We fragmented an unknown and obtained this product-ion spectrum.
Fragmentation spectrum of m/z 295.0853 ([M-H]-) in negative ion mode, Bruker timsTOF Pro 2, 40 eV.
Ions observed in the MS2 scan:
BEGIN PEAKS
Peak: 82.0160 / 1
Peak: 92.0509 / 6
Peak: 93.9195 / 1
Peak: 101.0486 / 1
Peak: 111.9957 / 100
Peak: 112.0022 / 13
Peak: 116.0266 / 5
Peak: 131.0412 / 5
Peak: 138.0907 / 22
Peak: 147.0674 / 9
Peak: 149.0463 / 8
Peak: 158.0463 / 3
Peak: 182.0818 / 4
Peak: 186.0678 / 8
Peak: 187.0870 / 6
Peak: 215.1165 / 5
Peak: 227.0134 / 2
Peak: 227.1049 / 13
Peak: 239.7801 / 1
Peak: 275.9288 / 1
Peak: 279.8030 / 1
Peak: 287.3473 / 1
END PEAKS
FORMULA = C14H17ClN2O3
SMILES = O=C(O)CCC1CCCCN1C(=O)c1ccncc1Cl
